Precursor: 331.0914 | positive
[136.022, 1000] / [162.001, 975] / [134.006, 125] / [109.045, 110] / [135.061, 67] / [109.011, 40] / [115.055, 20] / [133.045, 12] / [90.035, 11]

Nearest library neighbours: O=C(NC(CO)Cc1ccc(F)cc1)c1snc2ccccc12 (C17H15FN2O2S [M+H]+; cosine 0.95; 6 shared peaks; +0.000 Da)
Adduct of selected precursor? [M+H]+
Composition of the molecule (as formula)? C17H15FN2O2S
SMILES: O=C(NC(CO)Cc1cccc(F)c1)c1snc2ccccc12
Which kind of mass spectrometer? Bruker timsTOF Pro 2
Energy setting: 40 eV
CCS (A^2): 173.3
